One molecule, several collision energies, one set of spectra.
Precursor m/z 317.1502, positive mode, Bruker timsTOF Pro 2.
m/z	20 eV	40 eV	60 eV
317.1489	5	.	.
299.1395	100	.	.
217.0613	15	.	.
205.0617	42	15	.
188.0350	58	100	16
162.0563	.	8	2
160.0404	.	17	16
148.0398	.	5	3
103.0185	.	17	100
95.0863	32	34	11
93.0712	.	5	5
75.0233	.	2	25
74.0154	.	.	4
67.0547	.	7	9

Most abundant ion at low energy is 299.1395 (C17H19N2O3+); at high energy it is 103.0185 (C7H3O+).
adduct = [M+H]+
formula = C17H20N2O4
smiles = CN1C(=O)c2ccc(C(=O)NCC3CCCCC3O)cc2C1=O
